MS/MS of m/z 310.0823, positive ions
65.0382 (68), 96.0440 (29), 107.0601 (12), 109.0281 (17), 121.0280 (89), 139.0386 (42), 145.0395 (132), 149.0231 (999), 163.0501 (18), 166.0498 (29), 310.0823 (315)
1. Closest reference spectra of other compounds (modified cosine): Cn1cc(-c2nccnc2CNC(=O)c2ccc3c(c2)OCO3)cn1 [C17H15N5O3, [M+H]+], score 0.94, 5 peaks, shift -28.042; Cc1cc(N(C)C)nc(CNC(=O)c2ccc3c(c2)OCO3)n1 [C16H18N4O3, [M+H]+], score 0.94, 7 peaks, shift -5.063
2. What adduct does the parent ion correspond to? [M+H]+
3. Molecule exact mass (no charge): 309.0750
4. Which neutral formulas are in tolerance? C6H15ClF3N7S (0.0 ppm), C16H11N3O4 (+0.2 ppm), C8H12F5N3O4 (+0.7 ppm), C12H15F3NO3P (+2.8 ppm), C10H12N7O3P (+3.6 ppm); 26 CHNOPSFCl formulas within 5 ppm
5. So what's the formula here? C16H11N3O4
6. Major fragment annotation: 149.0231 C8H5O3+, 145.0395 C8H5N2O+, 121.0280 C7H5O2+
7. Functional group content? amide; benzene ring; pyridine
8. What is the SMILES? O=C(Nc1cc(-c2ccccn2)no1)c1ccc2c(c1)OCO2
9. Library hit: N-[3-(PYRIDIN-2-YL)-1,2-OXAZOL-5-YL]-2H-1,3-BENZODIOXOLE-5-CARBOXAMIDE
10. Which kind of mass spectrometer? Orbitrap ID-X
11. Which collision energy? stepped or merged NCE 20/30/60
